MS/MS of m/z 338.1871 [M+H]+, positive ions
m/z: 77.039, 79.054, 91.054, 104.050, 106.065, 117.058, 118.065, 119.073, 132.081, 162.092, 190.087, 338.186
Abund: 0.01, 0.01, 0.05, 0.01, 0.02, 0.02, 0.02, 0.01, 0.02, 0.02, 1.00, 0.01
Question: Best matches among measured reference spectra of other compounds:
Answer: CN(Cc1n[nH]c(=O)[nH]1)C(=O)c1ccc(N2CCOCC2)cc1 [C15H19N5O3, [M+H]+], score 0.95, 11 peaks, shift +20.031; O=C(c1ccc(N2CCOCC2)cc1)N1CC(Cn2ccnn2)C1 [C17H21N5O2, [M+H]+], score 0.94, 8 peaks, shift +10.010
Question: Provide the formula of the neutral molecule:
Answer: C20H23N3O2
Question: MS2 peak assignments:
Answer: 190.087 C11H12NO2+
Question: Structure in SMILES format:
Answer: O=C(c1ccc(N2CCOCC2)cc1)N(Cc1ccccn1)C1CC1
Question: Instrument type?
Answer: Bruker timsTOF Pro 2
Question: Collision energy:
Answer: stepped 20/40/60 eV
Question: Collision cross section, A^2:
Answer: 185.3
